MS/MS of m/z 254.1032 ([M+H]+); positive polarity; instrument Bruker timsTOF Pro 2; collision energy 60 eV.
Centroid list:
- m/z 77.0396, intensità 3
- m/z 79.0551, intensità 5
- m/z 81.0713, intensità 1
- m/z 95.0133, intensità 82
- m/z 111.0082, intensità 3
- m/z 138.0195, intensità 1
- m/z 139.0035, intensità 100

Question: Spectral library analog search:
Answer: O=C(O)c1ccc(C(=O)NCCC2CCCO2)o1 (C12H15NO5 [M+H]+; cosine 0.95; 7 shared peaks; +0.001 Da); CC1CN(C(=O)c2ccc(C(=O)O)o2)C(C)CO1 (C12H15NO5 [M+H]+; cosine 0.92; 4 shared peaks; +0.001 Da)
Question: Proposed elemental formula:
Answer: C12H15NO5
Question: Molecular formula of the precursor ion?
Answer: C12H16NO5+
Question: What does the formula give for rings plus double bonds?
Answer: 6
Question: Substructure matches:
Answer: carboxylic acid; amide; furan
Question: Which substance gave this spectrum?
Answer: 5-{[(oxan-3-yl)methyl]carbamoyl}furan-2-carboxylic acid
Question: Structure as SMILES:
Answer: C1CCC(CNC(=O)c2ccc(C(=O)O)o2)CO1
